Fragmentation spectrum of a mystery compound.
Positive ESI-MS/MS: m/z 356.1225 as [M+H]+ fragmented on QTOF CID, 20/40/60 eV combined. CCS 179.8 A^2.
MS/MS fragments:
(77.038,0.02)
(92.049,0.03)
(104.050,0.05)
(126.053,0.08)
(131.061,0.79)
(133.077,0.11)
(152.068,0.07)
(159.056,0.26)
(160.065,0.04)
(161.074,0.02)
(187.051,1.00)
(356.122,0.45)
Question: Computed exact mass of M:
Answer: 355.1144
Question: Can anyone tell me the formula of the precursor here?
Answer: C16H17F3N3O3+
Question: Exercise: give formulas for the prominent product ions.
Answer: 187.051 C10H7N2O2+; 159.056 C9H7N2O+; 152.068 C6H9F3N+; 131.061 C8H7N2+; 126.053 C4H7F3N+
Question: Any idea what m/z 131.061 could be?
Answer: C8H7N2+
Question: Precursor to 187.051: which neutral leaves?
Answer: C6H10F3NO
Question: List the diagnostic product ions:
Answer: 77.038 = phenyl
Question: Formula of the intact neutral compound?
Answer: C16H16F3N3O3
Question: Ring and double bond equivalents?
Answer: 9
Question: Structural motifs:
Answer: amide, benzene ring, trifluoromethyl
Question: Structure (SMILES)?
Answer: O=C(Cn1c(=O)cnc2ccccc21)N(CC(F)(F)F)C1CCOC1
